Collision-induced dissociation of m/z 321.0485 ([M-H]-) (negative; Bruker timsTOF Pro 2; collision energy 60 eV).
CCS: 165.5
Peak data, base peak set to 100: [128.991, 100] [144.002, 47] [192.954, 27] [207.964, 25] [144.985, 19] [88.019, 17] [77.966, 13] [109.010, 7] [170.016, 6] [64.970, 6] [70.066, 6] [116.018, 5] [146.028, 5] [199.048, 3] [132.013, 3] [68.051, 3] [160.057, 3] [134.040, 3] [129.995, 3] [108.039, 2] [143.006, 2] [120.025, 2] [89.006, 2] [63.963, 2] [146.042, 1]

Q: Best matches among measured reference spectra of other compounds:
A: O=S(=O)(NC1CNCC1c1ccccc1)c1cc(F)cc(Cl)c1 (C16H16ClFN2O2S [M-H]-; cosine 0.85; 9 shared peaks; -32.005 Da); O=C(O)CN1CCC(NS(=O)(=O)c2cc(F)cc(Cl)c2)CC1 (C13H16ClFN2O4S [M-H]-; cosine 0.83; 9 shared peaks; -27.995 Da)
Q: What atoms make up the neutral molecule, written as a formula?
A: C12H16ClFN2O3S
Q: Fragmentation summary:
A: 207.964 C6H4ClFNO2S-, 192.954 C6H3ClFO2S-, 128.991 C6H3ClF-, 77.966 NO2S-, 64.970 HO2S-
Q: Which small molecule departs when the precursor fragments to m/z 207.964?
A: C6H11NO
Q: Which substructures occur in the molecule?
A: primary amine; sulfonamide; benzene ring; aryl fluoride; aryl chloride
Q: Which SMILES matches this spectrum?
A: NCC1(NS(=O)(=O)c2cc(F)cc(Cl)c2)CCOCC1
Q: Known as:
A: N-[4-(aminomethyl)oxan-4-yl]-3-chloro-5-fluorobenzene-1-sulfonamide
